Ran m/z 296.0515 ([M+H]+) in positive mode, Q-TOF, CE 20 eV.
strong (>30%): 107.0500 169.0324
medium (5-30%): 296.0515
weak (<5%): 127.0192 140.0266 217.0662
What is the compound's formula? C14H14ClNO2S
Best-matching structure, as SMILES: CS(=O)(=O)c1ccc(CNc2ccccc2Cl)cc1
Which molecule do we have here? 2-chloro-N-[(4-methanesulfonylphenyl)methyl]aniline
